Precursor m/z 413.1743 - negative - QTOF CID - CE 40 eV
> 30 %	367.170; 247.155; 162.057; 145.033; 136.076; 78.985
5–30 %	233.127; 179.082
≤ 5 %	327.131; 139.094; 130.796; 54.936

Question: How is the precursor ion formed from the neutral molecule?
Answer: [M+HCOO]-
Question: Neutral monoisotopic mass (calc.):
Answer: 368.1770
Question: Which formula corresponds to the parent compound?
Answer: C18H28N2O4S
Question: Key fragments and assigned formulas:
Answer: 367.170 C18H27N2O4S-; 179.082 C9H11N2O2-; 162.057 C9H8NO2-; 145.033 C6H9O2S-; 136.076 C8H10NO-; 78.985 CH3O2S-
Question: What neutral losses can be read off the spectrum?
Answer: CH2O2 (formic acid from the adduct) to 367.170
Question: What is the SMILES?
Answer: Cc1ccc(CNC(=O)NC2CCC(C)S(=O)(=O)C2)c(OC(C)C)c1
